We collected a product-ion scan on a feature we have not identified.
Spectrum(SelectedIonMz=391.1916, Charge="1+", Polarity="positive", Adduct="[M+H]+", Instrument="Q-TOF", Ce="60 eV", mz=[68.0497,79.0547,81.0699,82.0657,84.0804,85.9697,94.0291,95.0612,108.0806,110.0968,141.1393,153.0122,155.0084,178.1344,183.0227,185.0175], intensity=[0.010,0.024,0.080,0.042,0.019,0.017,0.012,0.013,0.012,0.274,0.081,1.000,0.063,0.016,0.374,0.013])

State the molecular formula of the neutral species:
C18H26N6O2S
Deduced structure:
CN(C(=O)Nc1nc2c(s1)COCC2)C1CCN(CCn2cccn2)CC1
Library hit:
1-methyl-3-{4H,6H,7H-pyrano[4,3-d][1,3]thiazol-2-yl}-1-{1-[2-(1H-pyrazol-1-yl)ethyl]piperidin-4-yl}urea
